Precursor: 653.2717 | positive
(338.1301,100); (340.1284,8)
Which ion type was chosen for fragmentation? [2M+Na]+
What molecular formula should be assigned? C17H21N3OS
Assign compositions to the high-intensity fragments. 338.1301 C17H21N3NaOS+
Which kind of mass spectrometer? Bruker timsTOF Pro 2
Which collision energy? 20 eV
CCS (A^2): 258.4
